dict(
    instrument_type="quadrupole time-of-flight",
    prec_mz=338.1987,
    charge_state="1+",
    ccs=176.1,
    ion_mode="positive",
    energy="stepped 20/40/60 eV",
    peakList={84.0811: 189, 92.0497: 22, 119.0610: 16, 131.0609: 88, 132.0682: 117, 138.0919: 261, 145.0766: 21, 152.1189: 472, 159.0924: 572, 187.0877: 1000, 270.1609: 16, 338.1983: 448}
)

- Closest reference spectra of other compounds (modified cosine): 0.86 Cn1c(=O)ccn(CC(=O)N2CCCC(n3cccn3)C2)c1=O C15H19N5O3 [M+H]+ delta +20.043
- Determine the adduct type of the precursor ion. [M+H]+
- Formula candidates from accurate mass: C18H28ClN3O (-2.0 ppm), C19H23N5O (+3.4 ppm), C16H33ClNO2P (-6.9 ppm), C16H29F2NO2S (+8.1 ppm); 22 CHNOPSFCl formulas within 10 ppm
- Candidate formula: C19H23N5O
- Product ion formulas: 187.0877 C11H11N2O+; 159.0924 C10H11N2+; 152.1189 C8H14N3+
- How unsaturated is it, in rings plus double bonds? 11
- What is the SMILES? O=C(CCCc1nc2ccccc2[nH]1)N1CCCC1Cn1cccn1
